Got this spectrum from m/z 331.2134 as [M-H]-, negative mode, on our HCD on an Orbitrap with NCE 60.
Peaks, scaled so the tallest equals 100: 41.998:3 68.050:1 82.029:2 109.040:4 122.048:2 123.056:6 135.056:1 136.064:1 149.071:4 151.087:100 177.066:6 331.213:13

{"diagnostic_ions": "41.998 = cyanate", "formula": "C18H28N4O2", "rdbe": "7", "groups": "amide, primary amine, pyrimidine", "smiles": "C1CC2CC(N)CC(C1)C2NC(=O)c1c(C)nc(C(C)C)[nH]c1=O"}
